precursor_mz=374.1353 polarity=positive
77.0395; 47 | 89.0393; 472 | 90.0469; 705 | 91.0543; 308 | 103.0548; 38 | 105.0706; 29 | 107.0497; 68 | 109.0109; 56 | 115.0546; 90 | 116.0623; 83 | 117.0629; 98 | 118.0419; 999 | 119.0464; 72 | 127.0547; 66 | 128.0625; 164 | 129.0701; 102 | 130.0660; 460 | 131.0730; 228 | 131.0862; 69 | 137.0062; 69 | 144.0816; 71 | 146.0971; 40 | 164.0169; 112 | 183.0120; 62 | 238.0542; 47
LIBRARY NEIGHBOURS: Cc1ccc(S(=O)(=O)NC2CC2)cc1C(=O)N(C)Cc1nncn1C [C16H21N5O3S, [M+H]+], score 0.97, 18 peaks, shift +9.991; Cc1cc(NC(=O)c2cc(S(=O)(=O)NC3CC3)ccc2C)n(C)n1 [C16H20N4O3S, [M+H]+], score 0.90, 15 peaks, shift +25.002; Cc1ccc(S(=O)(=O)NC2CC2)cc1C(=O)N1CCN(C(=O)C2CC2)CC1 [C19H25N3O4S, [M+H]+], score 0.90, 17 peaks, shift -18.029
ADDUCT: [M+H]+
NEUTRAL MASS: 373.1272
CANDIDATE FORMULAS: C16H21F2N3O3S (+2.3 ppm), C21H18F3NO2 (-2.5 ppm), C16H16FN7O3 (-4.9 ppm), C14H25ClFNO7 (-6.3 ppm); 101 CHNOPSFCl formulas within 10 ppm
FORMULA: C16H21F2N3O3S
GROUPS: amide, secondary amine, sulfonamide, benzene ring, piperazine
NAME: N-cyclopropyl-3-[2-(difluoromethyl)piperazine-1-carbonyl]-4-methylbenzene-1-sulfonamide
SMILES: Cc1ccc(S(=O)(=O)NC2CC2)cc1C(=O)N1CCNCC1C(F)F
INSTRUMENT: Bruker timsTOF Pro 2
COLLISION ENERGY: 60 eV
CCS: 192.0
